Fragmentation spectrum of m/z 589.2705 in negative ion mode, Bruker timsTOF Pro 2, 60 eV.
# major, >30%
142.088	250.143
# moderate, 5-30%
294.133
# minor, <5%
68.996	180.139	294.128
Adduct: [2M-H]-
Formula: C13H20F3NO3
Groups: carboxylic acid, amide, piperidine, trifluoromethyl
Smiles: CC1C(C(=O)O)CCCN1C(=O)CC(C)(C)C(F)(F)F
